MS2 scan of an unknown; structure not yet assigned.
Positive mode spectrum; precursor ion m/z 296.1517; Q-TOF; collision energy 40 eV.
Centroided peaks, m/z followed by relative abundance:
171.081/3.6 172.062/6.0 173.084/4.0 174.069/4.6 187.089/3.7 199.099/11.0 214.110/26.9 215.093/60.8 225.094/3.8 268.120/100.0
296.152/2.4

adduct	[M+H]+
formula	C16H17N5O
smiles	Cc1cc(C)n(-c2ccc(-c3noc(C4CCC4)n3)cn2)n1
name	5-(5-cyclobutyl-1,2,4-oxadiazol-3-yl)-2-(3,5-dimethyl-1H-pyrazol-1-yl)pyridine
